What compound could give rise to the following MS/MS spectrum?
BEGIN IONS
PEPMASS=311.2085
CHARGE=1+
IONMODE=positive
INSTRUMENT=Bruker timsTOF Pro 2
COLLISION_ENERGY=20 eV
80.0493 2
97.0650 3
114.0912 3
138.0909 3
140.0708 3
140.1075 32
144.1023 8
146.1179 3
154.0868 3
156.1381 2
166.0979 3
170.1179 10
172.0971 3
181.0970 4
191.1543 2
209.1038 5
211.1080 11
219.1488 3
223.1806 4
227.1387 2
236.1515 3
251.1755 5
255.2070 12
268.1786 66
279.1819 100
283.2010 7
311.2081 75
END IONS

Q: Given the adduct [M+H]+, what is the neutral mass? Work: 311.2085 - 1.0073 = 310.2012 Da.
For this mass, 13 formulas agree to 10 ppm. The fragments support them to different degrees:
C12H27FN4O4 -1.3 ppm, 28%
C15H26N4O3 +2.4 ppm, 99%
C13H28F2N4S +3.1 ppm, 29%
C10H27ClN8O +5.1 ppm, 44%
C9H27N8O2P +5.7 ppm, 30%
Unlike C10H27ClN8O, C15H26N4O3 can explain m/z 172.0971, namely as C8H14NO3+.
Top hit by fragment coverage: C15H26N4O3 [+2.4 ppm, RDBE 5]
Interpreting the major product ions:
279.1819 C14H23N4O2+, loss of methanol (CH4O)
209.1038 C9H13N4O2+, loss of C6H14O
144.1023 C7H14NO2+, loss of C8H13N3O
114.0912 C6H12NO+, loss of C9H15N3O2
It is 4-[(2S,4S)-4-methoxy-2-(methoxymethyl)pyrrolidine-1-carbonyl]-1-(3-methylbutyl)-1H-1,2,3-triazole, C15H26N4O3; SMILES string COCC1CC(OC)CN1C(=O)c1cn(CCC(C)C)nn1.
